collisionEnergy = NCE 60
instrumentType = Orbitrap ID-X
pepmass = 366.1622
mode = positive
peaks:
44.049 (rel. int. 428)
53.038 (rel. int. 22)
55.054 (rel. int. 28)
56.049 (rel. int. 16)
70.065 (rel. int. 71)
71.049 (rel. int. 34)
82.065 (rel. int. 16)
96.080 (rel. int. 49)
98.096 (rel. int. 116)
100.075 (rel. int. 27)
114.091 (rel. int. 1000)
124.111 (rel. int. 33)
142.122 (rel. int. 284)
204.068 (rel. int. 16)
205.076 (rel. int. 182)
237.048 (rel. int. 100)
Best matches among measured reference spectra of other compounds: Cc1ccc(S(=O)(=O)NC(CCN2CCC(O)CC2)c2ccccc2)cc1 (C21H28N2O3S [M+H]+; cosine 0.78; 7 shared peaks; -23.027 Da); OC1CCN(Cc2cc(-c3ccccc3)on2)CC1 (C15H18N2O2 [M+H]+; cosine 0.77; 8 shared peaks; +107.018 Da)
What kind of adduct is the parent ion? [M+H]+
Molecular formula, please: C21H23N3OS
Assign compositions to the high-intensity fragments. 205.076 C14H9N2+, 142.122 C8H16NO+, 114.091 C6H12NO+, 98.096 C6H12N+, 44.049 C2H6N+
So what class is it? Phenothiazines
Can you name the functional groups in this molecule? alcohol, tertiary amine, aniline nitrogen, nitrile, benzene ring, piperidine
Can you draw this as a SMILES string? N#Cc1ccc2c(c1)N(CCCN1CCC(O)CC1)c1ccccc1S2
Identified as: periciazine
